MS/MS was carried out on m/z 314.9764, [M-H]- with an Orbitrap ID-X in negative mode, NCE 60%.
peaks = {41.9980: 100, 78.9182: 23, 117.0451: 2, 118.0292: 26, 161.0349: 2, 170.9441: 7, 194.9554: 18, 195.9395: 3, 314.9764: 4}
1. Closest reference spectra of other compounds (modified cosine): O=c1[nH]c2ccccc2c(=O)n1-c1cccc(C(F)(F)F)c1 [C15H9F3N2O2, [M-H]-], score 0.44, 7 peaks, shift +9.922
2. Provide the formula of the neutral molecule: C14H9BrN2O2
3. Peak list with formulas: 78.9182 Br-, 41.9980 CNO-
4. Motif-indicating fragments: 78.9182 = bromide; 41.9980 = cyanate
5. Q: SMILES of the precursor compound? O=c1[nH]c2ccccc2c(=O)n1-c1ccc(Br)cc1
